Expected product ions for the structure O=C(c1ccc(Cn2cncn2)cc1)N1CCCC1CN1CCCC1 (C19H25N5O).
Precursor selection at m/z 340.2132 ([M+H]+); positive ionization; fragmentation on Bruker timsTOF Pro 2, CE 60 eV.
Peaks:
	[77.0389, 8] = C6H5+
	[89.0390, 83] = C7H5+
	[104.0502, 41] = C7H6N+
	[105.0342, 32] = C7H5O+
	[116.0504, 10] = C8H6N+
	[130.0660, 16] = C9H8N+
	[131.0614, 28]
	[141.0452, 7] = C9H5N2+
	[157.0641, 6] = C11H9O+
	[158.0720, 28] = C9H8N3+
	[186.0669, 100] = C10H8N3O+
	[269.1396, 10] = C15H17N4O+
